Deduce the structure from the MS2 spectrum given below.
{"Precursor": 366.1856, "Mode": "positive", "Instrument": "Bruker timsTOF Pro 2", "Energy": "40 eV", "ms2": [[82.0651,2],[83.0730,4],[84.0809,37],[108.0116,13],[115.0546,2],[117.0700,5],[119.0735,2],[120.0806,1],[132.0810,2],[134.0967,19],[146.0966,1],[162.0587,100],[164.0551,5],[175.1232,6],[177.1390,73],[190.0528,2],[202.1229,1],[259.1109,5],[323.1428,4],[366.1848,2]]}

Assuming [M+H]+, what neutral mass results? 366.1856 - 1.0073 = 365.1783 Da.
Tolerance 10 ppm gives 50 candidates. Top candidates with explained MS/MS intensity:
C16H21F2N7O +2.1 ppm, 98%
C14H26F2N5O2P -2.4 ppm, 94%
C18H27N3O3S +2.8 ppm, 96%
C12H28N7O2PS +5.6 ppm, 96%
C11H24FN9O2S +7.0 ppm, 94%
C18H27N3O3S and C16H21F2N7O explain the fragments about equally well. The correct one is C18H27N3O3S (+2.8 ppm, RDBE 7).
Observed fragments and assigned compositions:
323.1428 C16H23N2O3S+, loss of C2H5N
259.1109 C11H19N2O3S+, loss of C7H9N
177.1390 C11H17N2+, loss of C7H11NO3S
175.1232 C11H15N2+, loss of C7H13NO3S
162.0587 C6H12NO2S+, loss of C12H16N2O
134.0967 C9H12N+, loss of C9H16N2O3S
117.0700 C9H9+, loss of C9H19N3O3S
108.0116 C2H6NO2S+, loss of C16H22N2O
84.0809 C5H10N+, loss of C13H18N2O3S; tetrahydropyridinium (piperidine type)
It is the C18H27N3O3S compound drawn as Cc1ccccc1N1CCN(C(=O)C2CCCN(S(C)(=O)=O)C2)CC1.
